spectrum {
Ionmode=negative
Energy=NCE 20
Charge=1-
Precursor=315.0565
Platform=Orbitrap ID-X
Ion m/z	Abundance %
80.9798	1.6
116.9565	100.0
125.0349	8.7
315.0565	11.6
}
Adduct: [M-H]-
Formula: C13H17ClN2O3S
Smiles: COC(=O)N1CCC(CNC(=O)c2ccc(Cl)s2)CC1
